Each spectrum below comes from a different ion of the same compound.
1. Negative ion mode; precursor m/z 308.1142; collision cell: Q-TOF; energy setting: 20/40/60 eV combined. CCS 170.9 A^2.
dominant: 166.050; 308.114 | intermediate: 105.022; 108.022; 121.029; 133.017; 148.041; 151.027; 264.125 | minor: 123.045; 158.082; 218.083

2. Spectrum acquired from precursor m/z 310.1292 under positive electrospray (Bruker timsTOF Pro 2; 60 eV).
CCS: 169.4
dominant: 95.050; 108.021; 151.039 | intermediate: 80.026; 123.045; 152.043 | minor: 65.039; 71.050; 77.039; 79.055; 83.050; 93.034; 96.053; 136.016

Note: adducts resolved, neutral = 309.1215 from 308.1142 as [M-H]-; 309.1219 from 310.1292 as [M+H]+.
1. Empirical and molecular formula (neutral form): C15H19NO6
2. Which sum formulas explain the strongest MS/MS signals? from the [M-H]- precursor, 166.050 C8H8NO3-, 151.027 C7H5NO3-, 148.041 C8H6NO2-, 133.017 C7H3NO2-, 105.022 C6H3NO-
3. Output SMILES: COc1ccc(C(=O)NC2(CC(=O)O)CCOCC2)c(O)c1
4. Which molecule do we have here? 2-[4-(2-hydroxy-4-methoxybenzamido)oxan-4-yl]acetic acid
